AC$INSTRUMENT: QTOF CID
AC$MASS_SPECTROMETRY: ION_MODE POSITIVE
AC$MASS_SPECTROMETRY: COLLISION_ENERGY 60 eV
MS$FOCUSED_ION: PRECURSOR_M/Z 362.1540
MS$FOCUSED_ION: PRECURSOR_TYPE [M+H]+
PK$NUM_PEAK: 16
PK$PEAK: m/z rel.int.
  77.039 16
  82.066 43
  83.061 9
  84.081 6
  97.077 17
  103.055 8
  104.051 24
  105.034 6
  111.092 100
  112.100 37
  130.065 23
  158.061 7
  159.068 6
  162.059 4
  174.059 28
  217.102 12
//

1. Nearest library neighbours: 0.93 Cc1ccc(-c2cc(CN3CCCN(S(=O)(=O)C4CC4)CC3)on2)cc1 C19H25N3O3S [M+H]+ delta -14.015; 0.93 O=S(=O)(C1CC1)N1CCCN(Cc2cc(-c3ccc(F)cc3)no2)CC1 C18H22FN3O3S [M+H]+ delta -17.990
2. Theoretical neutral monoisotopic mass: 361.1460
3. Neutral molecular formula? C18H23N3O3S
4. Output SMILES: O=S(=O)(C1CC1)N1CCCN(Cc2cc(-c3ccccc3)no2)CC1
